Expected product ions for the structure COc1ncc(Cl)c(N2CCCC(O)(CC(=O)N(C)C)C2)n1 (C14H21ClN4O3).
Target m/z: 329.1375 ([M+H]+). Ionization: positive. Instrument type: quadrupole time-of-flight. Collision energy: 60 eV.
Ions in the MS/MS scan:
S [above 30% of base peak]: [143.0013 [C5H4ClN2O+]	172.0274 [C6H7ClN3O+]]
M [5-30%]: [72.0455 [C3H6NO+]	77.0398 [C6H5+]	94.0660 [C6H8N+]	115.0068 [C4H4ClN2+]	144.0095	152.1079 [C9H14NO+]	160.0286 [C5H7ClN3O+]	185.0488 [C8H10ClN2O+]	186.0430 [C7H9ClN3O+]	242.0700 [C10H13ClN3O2+]]
CCS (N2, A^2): 171.4
